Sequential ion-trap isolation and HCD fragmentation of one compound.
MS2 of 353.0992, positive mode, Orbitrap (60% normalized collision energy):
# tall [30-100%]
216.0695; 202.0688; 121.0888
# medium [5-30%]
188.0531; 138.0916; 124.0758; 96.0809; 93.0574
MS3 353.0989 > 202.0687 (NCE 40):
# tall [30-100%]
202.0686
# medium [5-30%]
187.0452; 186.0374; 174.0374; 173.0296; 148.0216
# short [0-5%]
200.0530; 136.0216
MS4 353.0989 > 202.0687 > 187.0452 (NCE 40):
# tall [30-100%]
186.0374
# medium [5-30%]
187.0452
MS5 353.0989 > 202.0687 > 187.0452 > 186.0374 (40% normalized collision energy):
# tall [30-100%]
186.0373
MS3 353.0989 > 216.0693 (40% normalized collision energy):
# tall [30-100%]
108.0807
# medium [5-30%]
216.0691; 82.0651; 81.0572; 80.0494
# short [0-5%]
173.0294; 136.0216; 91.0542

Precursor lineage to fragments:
C16H21N2O3S2+ -(C4H9NO3S)-> C12H12NS+ -(CH3)-> C11H9NS+ -(H)-> C11H8NS+
C16H21N2O3S2+ -(C7H7NS)-> C9H14NO3S+
{"adduct": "[M+H]+", "formula": "C16H20N2O3S2", "smiles": "N1(C2CS(=O)(=O)CC2O)CCC(c2nc3ccccc3s2)CC1"}
